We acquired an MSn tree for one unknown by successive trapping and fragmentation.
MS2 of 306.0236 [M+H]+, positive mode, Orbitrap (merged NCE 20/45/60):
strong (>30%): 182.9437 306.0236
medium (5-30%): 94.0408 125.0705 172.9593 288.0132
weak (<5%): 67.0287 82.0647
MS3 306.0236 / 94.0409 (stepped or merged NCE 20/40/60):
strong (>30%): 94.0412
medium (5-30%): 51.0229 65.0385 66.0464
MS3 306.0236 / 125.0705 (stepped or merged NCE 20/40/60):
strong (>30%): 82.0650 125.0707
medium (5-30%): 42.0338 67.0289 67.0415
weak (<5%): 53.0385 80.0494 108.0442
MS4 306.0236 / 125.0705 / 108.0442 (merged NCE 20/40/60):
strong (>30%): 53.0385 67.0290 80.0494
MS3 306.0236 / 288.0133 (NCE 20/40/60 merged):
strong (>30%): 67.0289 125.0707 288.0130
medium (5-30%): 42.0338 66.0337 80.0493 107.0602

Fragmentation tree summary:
C13H13BrN3O+, minus H2O gives C13H11BrN3+
MolecularFormula:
C13H12BrN3O
Translate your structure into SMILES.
Cc1cc(C)nc(NC(=O)c2ccccc2Br)n1
